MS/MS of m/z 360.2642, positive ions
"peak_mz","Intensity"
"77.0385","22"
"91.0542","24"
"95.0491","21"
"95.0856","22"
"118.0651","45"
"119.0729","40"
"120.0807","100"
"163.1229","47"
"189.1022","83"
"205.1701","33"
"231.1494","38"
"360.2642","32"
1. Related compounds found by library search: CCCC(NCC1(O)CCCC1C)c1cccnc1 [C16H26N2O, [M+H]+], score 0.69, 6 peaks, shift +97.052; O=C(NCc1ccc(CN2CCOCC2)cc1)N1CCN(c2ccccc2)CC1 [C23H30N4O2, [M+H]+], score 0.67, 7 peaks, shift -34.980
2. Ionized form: [M+H]+
3. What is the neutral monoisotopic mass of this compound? 359.2573
4. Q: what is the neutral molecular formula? C21H33N3O2
5. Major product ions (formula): 231.1494 C14H19N2O+, 205.1701 C13H21N2+, 189.1022 C11H13N2O+, 163.1229 C10H15N2+, 120.0807 C8H10N+, 119.0729 C8H9N+, 118.0651 C8H8N+, 91.0542 C7H7+
6. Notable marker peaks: 77.0385 = phenyl
7. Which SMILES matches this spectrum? CC(C)N1CCN(c2ccc(C(=O)NCC3CCCCC3O)cc2)CC1
8. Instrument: Orbitrap ID-X, MSn scans merged into one pseudo-MS2
9. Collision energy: stepped or merged NCE 20/40/45/60
